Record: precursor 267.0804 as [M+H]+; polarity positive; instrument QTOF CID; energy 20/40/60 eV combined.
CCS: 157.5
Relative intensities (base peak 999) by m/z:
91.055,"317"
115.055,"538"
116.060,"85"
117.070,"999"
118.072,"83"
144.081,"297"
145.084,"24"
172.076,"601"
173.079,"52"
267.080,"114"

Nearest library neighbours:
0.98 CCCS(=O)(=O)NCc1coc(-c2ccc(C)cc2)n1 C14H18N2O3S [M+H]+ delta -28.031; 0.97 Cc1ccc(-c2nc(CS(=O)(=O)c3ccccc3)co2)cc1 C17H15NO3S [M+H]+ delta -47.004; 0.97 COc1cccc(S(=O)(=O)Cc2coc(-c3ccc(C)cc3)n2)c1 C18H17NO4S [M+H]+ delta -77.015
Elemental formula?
C12H14N2O3S
Notes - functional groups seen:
sulfonamide, benzene ring
What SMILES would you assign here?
Cc1ccc(-c2nc(CNS(C)(=O)=O)co2)cc1
